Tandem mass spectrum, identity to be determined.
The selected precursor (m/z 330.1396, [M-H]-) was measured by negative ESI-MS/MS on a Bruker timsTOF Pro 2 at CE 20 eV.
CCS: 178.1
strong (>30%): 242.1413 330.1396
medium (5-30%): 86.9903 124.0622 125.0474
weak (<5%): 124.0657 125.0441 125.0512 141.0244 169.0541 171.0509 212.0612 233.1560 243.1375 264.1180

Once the [M-H]- adduct is accounted for, M = 330.1396 + 1.0073 = 331.1469 Da.
Taking C16H21N5OS from the 42 candidates at 10 ppm (+0.6 ppm error, RDBE 9).
Annotated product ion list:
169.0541 C6H9N4S-, loss of C10H11NO
86.9903 C3H3OS-, loss of C13H17N5
Interpreted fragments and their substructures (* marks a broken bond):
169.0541 *C(C)Sc1nc(N)cc(N)n1
86.9903 *SC(C)C(*)=O
Structure: CC(Sc1nc(N)cc(N)n1)C(=O)NCC(C)c1ccccc1 (C16H21N5OS).
